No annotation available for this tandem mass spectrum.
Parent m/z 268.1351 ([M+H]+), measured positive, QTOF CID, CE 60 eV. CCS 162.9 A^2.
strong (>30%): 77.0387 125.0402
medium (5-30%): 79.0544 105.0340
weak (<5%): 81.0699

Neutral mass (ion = [M+H]+): 268.1351 - 1.0073 = 267.1278 Da.
Entry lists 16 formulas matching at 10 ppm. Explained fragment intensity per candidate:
C14H18FNO3 +2.8 ppm, 100%
C10H17N7S +4.5 ppm, 48%
C14H21NO2S -5.5 ppm, 48%
C12H15F2N5 -6.5 ppm, 48%
C17H17NO2 +7.1 ppm, 100%
Explained-intensity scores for C14H18FNO3 and C17H17NO2 are indistinguishable; the molecular formula is C14H18FNO3 (+2.8 ppm, RDBE 6).
Annotated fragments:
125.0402 C7H6FO+, loss of C7H13NO2
105.0340 C7H5O+, loss of C7H14FNO2
81.0699 C6H9+, loss of C8H10FNO3
79.0544 C6H7+, loss of C8H12FNO3
77.0387 C6H5+, loss of C8H14FNO3; phenyl
Substructure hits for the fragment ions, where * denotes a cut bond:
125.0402 *Cc1ccc(O)c(F)c1
105.0340 *Cc1ccc(O)c(*)c1
Solution: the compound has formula C14H18FNO3 and SMILES O=C(Cc1ccc(O)c(F)c1)NCC1CCCOC1.
